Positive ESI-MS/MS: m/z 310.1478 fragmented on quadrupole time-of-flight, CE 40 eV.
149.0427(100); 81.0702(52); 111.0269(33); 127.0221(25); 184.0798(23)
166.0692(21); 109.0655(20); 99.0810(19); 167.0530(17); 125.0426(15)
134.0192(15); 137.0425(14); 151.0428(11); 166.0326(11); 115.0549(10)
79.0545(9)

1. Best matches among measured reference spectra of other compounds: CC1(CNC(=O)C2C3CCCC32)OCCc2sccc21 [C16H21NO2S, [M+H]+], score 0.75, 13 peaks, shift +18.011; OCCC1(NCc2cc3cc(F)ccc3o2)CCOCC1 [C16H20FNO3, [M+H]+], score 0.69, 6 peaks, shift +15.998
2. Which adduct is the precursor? [M+H]+
3. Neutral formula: C16H23NO3S
4. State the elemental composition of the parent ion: C16H24NO3S+
5. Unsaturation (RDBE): 6
6. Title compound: 1-hydroxy-N-({4-methyl-4H,6H,7H-thieno[3,2-c]pyran-4-yl}methyl)cyclohexane-1-carboxamide
7. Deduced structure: N(CC1(C)OCCc2sccc21)C(=O)C1(O)CCCCC1
